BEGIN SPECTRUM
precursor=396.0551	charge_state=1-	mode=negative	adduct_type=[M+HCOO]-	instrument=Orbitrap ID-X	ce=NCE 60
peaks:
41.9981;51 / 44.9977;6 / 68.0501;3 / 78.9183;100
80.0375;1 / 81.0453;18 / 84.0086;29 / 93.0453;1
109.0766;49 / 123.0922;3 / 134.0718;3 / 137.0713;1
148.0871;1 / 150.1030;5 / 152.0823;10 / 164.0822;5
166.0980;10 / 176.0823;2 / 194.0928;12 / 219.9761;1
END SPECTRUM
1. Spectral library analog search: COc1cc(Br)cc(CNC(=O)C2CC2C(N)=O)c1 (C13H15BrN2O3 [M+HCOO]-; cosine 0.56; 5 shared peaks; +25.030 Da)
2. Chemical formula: C15H18BrN3O2
3. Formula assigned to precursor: C16H19BrN3O4-
4. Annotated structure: CCCc1cc(C(=O)NCC(O)c2cccc(Br)c2)n[nH]1
